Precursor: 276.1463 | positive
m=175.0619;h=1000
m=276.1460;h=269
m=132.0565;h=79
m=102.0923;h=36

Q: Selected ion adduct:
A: [M+H]+
Q: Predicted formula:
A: C13H17N5O2
Q: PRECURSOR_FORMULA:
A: C13H18N5O2+
Q: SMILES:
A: CC1COCCN1C(=O)NCc1nnc2ccccn12
Q: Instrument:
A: Bruker timsTOF Pro 2
Q: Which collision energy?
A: 20 eV
Q: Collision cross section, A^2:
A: 166.3
